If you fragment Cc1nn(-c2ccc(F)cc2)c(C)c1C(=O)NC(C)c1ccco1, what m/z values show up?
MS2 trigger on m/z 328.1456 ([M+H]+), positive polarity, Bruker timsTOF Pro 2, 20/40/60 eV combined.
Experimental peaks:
strong (>30%): 191.0986 [C11H12FN2+] 234.1042 [C12H13FN3O+] 328.1463 [C18H19FN3O2+]
medium (5-30%): 95.0498 122.0408 135.0487 148.0565 149.0610 150.0719 151.0678 217.0776 [C12H10FN2O+]
weak (<5%): 95.0296 [C6H4F+] 103.0547 110.0412 162.0722 174.0620 175.0673 [C10H8FN2+] 176.0745 [C10H9FN2+] 189.0830 [C11H10FN2+] 260.1196 [C14H15FN3O+]
CCS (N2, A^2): 182.5
